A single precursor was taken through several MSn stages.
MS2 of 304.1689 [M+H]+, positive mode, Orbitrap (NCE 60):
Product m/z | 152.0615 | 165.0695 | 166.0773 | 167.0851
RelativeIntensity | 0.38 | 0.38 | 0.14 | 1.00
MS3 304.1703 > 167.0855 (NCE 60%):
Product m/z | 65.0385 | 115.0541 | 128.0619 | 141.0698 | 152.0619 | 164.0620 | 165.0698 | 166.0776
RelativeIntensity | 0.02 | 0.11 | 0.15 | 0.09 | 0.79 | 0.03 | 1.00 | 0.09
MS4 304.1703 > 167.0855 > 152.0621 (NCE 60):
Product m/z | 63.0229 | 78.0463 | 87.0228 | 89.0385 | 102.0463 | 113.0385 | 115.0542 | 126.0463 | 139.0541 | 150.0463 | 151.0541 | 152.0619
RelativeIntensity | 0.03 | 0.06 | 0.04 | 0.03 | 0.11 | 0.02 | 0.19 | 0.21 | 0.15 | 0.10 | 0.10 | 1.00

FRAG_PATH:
C21H22NO+ -(C8H11NO)-> C13H11+ -(CH3)-> C12H8+
formula: C21H21NO
name: N-benzhydryl-N-(2-methoxybenzyl)amine
smiles: COc1ccccc1CNC(c1ccccc1)c1ccccc1
